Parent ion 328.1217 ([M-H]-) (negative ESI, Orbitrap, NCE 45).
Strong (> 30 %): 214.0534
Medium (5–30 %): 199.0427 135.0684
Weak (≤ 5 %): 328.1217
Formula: C15H23NO5S
Precursor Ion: C15H22NO5S-
Fragments: 214.0534 C9H12NO3S-; 199.0427 C9H11O3S-
Rdbe: 5
Smiles: C1CC(O)(CNS(=O)(=O)c2cc(C)c(C)cc2OC)CCO1
